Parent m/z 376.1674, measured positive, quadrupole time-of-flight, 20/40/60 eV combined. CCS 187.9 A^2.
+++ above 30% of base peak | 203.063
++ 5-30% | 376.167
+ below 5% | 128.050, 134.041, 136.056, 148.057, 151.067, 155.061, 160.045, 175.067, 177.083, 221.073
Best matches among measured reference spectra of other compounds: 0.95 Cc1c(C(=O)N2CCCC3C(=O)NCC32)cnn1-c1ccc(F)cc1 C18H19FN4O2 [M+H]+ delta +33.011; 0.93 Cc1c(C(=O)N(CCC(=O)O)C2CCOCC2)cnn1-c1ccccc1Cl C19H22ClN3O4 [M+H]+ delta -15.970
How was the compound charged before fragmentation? [M+H]+
Which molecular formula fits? C19H22FN3O4
Which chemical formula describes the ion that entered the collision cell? C19H23FN3O4+
Any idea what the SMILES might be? Cc1c(C(=O)N(CCC(=O)O)C2CCOCC2)cnn1-c1ccccc1F
Compound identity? 3-{1-[1-(2-fluorophenyl)-5-methyl-1H-pyrazol-4-yl]-N-(oxan-4-yl)formamido}propanoic acid
